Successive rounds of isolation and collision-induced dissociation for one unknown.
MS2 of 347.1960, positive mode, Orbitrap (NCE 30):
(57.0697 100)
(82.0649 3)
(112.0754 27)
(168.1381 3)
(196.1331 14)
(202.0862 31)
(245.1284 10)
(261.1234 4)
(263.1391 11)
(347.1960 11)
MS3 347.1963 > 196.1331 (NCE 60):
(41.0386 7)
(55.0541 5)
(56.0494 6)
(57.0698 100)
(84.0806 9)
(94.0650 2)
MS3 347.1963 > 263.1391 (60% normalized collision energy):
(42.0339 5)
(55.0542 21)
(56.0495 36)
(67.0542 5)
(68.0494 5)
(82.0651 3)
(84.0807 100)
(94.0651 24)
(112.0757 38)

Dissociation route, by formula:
C19H27N2O4+ -(C8H9NO2)-> C11H18NO2+
C19H27N2O4+ -(C5H8O)-> C14H19N2O3+
- Give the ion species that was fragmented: [M+H]+
- Empirical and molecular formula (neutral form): C19H26N2O4
- 2D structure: CC(C)(C)C(=O)N1CCC(C(=O)Nc2ccc3c(c2)OCCO3)CC1
- Title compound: N-(2,3-dihydro-1,4-benzodioxin-6-yl)-1-(2,2-dimethylpropanoyl)piperidine-4-carboxamide
